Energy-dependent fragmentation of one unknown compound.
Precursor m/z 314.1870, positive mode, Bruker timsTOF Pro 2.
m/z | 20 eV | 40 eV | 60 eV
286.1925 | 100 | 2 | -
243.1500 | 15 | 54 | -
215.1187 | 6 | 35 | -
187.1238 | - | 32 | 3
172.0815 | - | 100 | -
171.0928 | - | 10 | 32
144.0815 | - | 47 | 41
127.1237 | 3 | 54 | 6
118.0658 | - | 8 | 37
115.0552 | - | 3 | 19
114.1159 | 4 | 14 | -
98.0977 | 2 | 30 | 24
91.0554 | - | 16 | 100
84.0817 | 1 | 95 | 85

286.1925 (C17H24N3O+) rules the low-energy spectrum, and 91.0554 (C7H7+) rules the high-energy one.
adduct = [M+H]+
formula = C18H23N3O2
smiles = Cc1ccc(-c2cc(CN3CCNC(=O)C3C(C)C)on2)cc1
name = 4-{[3-(4-methylphenyl)-1,2-oxazol-5-yl]methyl}-3-(propan-2-yl)piperazin-2-one
